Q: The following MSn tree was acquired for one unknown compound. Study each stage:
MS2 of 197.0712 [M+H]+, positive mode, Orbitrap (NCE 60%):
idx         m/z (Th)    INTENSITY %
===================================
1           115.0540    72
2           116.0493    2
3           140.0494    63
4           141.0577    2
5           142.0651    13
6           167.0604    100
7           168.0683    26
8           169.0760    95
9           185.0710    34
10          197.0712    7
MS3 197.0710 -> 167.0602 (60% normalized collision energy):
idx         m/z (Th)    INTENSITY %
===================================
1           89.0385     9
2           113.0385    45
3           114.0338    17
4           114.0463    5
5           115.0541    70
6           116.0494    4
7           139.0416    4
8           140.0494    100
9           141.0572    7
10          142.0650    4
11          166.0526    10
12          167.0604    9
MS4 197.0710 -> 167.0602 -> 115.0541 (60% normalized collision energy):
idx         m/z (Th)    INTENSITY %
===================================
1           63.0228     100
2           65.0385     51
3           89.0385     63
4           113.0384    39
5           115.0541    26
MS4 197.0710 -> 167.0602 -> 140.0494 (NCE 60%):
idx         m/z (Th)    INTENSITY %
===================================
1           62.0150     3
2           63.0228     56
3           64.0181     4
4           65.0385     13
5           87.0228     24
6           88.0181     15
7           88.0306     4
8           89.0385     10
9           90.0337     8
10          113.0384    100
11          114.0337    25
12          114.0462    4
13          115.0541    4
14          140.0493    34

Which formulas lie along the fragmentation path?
C12H9N2O+ -(CH2O)-> C11H7N2+ -(C2N2)-> C9H7+
C12H9N2O+ -(CH2O)-> C11H7N2+ -(CHN)-> C10H6N+
1. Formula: C12H8N2O
2. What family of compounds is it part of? Alkaloids and derivatives / Harmala alkaloids
3. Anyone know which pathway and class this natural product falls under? Alkaloids / Tryptophan alkaloids
4. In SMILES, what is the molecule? O=Cc1nccc2c1[nH]c1ccccc12
5. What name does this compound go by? 9H-pyrido[3,4-b]indole-1-carbaldehyde
